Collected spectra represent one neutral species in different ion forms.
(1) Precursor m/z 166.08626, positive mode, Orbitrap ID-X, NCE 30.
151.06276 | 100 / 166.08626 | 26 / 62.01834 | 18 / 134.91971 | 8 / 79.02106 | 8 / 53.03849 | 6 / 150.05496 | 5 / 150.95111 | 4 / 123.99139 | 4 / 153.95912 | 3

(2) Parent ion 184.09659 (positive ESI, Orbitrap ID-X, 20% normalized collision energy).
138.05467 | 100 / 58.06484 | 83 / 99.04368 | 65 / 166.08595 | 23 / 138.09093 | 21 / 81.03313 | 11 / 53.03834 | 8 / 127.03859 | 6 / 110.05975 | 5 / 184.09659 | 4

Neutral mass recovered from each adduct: 183.0895 from 166.08626 as [M+H-H2O]+, 183.0893 from 184.09659 as [M+H]+.
- Which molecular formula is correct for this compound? C9H13NO3
- Fragmentation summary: from the [M+H]+ precursor, 166.08595 C9H12NO2+; 138.09093 C8H12NO+; 138.05467 C7H8NO2+; 99.04368 C5H7O2+; 58.06484 C3H8N+
- Assigned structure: O=C(O)C1(C(=O)NC2CC2)CCC1
- What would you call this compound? 1-(cyclopropylcarbamoyl)cyclobutane-1-carboxylic acid
